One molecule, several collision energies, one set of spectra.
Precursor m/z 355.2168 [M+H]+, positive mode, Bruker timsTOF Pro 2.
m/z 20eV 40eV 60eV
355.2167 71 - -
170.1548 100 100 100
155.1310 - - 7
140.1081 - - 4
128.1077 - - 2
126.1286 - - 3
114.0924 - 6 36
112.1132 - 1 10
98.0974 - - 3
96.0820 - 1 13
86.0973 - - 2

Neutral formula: C17H30N4O2S
Structure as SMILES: CC1CN(C(C(=O)Nc2nnc(C(C)(C)C)s2)C(C)C)CC(C)O1
